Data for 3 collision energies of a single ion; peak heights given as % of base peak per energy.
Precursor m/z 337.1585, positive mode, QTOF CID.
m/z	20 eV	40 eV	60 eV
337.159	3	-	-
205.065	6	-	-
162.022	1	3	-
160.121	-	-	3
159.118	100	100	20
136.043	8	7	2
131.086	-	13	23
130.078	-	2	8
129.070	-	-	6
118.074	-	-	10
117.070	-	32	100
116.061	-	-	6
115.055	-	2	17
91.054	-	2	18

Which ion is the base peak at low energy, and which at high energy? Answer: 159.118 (C12H15+) and 117.070 (C9H9+), respectively.
What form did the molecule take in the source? [M+H]+. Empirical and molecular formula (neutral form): C17H24N2O3S. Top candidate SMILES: C1CCc2cc(C(C)NC(=O)N3CCS(=O)(=O)CC3)ccc2C1.
